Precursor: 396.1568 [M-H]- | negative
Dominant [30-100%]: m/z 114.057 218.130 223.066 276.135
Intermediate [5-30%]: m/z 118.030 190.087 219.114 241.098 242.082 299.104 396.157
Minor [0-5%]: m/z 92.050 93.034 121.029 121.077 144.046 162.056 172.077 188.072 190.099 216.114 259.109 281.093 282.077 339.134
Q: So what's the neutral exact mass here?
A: 397.1638
Q: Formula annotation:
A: C21H23N3O5
Q: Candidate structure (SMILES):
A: NC(=O)COc1cccc(CNC(=O)C2CCCN2C(=O)c2ccccc2O)c1
Q: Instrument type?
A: Bruker timsTOF Pro 2
Q: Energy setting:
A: 40 eV
Q: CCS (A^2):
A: 191.4
